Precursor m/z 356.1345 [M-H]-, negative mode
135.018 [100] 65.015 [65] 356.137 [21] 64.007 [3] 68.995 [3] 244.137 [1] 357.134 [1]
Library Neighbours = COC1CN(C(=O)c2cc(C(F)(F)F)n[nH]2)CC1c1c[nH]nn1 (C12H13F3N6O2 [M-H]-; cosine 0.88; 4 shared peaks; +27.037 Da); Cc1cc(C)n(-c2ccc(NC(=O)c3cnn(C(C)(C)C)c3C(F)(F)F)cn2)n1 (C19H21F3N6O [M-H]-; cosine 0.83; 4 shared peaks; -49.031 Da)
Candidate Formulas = C15H18F3N5O2 (+1.4 ppm), C11H20N9O3P (-2.5 ppm), C13H23F3N3O3P (-3.2 ppm), C13H26F2N3O2PS (-9.4 ppm); 66 CHNOPSFCl formulas within 10 ppm
Formula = C15H18F3N5O2
Precursor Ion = C15H17F3N5O2-
Smiles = Cn1nccc1C1OCCCC1CNC(=O)c1cc(C(F)(F)F)n[nH]1
Name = N-{[(2R,3S)-2-(1-methyl-1H-pyrazol-5-yl)oxan-3-yl]methyl}-3-(trifluoromethyl)-1H-pyrazole-5-carboxamide
Instrument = Bruker timsTOF Pro 2
Collision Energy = 40 eV
Ccs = 181.7
